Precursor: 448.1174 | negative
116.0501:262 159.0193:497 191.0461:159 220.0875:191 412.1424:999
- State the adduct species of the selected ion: [M+Cl]-
- Candidate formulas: C23H19N5O3 (-1.9 ppm), C10H26F3N7O3S2 (-2.6 ppm), C10H23F4N7O4S (+2.8 ppm); 73 CHNOPSFCl formulas within 5 ppm
- MolecularFormula: C23H19N5O3
- Can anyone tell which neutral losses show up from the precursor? ClH (hydrogen chloride) to 412.1424
- Proposed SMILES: c1cc(NC(=O)c2cn(-c3ccccc3)nc2-c2cccnc2)ccc1NC(=O)OC
- Which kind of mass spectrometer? Orbitrap ID-X, MSn scans merged into one pseudo-MS2
- Collision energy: stepped or merged NCE 15/20/40/60
